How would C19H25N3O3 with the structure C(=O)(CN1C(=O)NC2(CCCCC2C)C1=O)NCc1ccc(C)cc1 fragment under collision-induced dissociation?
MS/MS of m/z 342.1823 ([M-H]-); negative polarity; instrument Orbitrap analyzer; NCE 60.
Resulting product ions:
- 30-100%: 41.9982; 181.0983
- 5-30%: 84.0088; 175.0879; 177.1035; 195.1142; 203.0830
- 0-5%: 138.0924; 178.0877; 342.1837
